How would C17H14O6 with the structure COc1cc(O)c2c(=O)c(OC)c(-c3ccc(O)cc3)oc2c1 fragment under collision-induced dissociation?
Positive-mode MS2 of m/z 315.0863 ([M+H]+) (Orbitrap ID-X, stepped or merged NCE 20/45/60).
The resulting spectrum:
315.088 (100) C17H15O6+
300.063 (64) C16H12O6+
299.055 (21) C16H11O6+
257.044 (18) C14H9O5+
271.060 (10) C15H11O5+
121.028 (9)
229.050 (7)
272.068 (6) C15H12O5+
150.031 (4)
201.055 (2)
